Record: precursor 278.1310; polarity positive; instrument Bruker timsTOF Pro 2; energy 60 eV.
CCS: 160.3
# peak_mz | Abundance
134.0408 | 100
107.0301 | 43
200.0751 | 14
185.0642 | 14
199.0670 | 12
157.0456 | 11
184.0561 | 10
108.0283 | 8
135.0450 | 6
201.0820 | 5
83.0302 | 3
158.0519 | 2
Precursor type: [M+H]+
Monoisotopic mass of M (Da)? 277.1227
Composition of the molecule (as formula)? C14H16FN3O2
Annotated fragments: 200.0751 C12H9FN2+; 199.0670 C12H8FN2+; 185.0642 C12H8FN+; 184.0561 C12H7FN+; 134.0408 C8H5FN+; 107.0301 C7H4F+
Rings/DBs: 8
Suggested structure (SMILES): NC(=O)C1CC(OC)CN1Cc1cc(F)ccc1C#N
